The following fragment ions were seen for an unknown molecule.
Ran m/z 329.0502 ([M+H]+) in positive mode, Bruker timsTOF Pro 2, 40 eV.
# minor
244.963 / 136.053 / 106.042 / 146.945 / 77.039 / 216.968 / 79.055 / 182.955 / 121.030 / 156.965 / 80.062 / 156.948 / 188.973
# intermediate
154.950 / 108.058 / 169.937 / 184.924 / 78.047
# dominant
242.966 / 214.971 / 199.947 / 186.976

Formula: C13H17BrN2O3
Groups: amide; methoxy; secondary amine; benzene ring; piperazine; aryl bromide
Smiles: COc1cc(C(=O)N2CCNCC2)cc(OC)c1Br
